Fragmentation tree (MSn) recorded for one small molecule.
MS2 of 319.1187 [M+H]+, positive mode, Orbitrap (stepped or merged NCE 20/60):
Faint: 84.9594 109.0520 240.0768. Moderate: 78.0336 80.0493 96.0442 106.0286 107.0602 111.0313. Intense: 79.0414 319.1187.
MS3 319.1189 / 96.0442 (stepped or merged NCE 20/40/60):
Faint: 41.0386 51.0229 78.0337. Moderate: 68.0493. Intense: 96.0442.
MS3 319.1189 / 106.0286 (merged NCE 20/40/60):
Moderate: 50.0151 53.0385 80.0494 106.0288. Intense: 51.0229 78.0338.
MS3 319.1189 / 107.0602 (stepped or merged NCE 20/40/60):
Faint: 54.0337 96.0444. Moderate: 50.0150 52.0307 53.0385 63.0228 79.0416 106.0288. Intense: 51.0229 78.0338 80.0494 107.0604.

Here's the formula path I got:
C18H15N4O2+, minus C12H11N3O gives C6H4NO+
C18H15N4O2+, minus C12H8N2O2 gives C6H7N2+
{"formula": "C18H14N4O2", "smiles": "c1cnccc1C(=O)Nc1ccccc1NC(=O)c1ccncc1"}
